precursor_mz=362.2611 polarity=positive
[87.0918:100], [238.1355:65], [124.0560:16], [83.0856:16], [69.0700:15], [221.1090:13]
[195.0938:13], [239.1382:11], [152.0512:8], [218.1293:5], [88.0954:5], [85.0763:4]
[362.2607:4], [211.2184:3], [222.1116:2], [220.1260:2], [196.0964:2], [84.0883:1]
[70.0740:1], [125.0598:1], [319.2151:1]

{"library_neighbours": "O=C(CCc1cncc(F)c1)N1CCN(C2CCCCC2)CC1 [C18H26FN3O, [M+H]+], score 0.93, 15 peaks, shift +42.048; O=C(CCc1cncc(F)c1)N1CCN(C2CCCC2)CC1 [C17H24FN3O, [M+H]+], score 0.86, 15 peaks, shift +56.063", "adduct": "[M+H]+", "neutral_mass": "361.2529", "candidate_formulas": "C21H32FN3O (+2.4 ppm), C13H31N9O3 (-3.2 ppm), C24H31N3 (+5.6 ppm), C14H29F2N9 (+6.7 ppm); 14 CHNOPSFCl formulas within 10 ppm", "formula": "C21H32FN3O", "smiles": "CC(C)C1CCC(N2CCN(C(=O)CCc3cncc(F)c3)CC2)CC1", "instrument": "Bruker timsTOF Pro 2", "collision_energy": "40 eV", "ccs": "187.0"}
